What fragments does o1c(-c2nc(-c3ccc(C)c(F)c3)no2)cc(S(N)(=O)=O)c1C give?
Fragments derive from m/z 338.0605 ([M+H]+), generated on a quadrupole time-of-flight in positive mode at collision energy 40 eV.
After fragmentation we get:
188.002/100
170.975/66
123.008/65
79.018/21
189.998/7
128.965/4
107.013/3
172.971/2
68.997/2
CCS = 179.9
